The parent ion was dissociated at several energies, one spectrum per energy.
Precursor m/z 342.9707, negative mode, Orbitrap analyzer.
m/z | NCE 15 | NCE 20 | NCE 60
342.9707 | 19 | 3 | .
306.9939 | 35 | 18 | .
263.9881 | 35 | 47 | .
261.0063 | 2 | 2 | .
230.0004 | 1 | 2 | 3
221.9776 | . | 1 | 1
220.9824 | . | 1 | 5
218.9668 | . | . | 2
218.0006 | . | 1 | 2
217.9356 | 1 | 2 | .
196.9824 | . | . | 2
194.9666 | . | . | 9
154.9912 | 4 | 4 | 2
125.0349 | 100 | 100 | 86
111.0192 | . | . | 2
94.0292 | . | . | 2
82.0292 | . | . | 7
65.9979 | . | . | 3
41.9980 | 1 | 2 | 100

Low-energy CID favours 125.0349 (C5H5N2O2-), whereas high-energy CID favours 41.9980 (CNO-).
adduct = [M-H]-
fragments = 306.9939 C13H8ClN2O3S-, 125.0349 C5H5N2O2-, 41.9980 CNO-
formula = C13H10Cl2N2O3S
smiles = O=C(CSCc1cc(=O)[nH]c(=O)[nH]1)c1ccc(Cl)cc1Cl
